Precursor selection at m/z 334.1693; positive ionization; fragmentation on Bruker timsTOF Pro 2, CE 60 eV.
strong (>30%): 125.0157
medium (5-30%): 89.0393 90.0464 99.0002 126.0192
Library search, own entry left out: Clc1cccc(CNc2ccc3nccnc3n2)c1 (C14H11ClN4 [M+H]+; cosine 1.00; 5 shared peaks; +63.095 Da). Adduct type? [M+H]+. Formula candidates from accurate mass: C18H24ClN3O (+3.7 ppm), C17H24N3O2P (+4.2 ppm), C13H24FN5O2S (-4.4 ppm), C8H22ClF2N9O (+4.9 ppm), C19H19N5O (+9.2 ppm); 34 CHNOPSFCl formulas within 10 ppm. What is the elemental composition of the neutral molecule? C18H24ClN3O. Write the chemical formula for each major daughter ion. 125.0157 C7H6Cl+, 89.0393 C7H5+. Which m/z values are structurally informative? 125.0157 = chlorobenzyl. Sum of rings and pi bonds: 8. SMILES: CCC(CC)NC(=O)c1c(C)nn(Cc2ccccc2Cl)c1C.
